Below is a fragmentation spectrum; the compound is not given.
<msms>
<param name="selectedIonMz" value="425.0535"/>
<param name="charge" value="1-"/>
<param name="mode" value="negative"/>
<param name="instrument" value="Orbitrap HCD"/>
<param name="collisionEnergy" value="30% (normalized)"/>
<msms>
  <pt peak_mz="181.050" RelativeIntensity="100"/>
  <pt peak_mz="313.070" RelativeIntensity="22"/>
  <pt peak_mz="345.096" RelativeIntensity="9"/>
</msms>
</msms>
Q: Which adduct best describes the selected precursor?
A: [M-H]-
Q: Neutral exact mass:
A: 426.0621
Q: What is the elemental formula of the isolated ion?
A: C18H17O10S-
Q: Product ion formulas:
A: 345.096 C18H17O7-; 313.070 C17H13O6-; 181.050 C9H9O4-
Q: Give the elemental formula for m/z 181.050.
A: C9H9O4-
Q: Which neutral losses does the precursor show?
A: O3S (sulfur trioxide) to 345.096
Q: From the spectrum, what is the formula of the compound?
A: C18H18O10S
Q: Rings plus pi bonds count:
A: 10
Q: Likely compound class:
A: Benzenoids > Benzene and substituted derivatives > Benzophenones
Q: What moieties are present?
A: ester, ketone, phenol, methoxy, sulfate ester, benzene ring
Q: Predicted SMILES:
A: COC(=O)c1cc(OS(=O)(=O)O)cc(OC)c1C(=O)c1c(O)cc(C)cc1OC
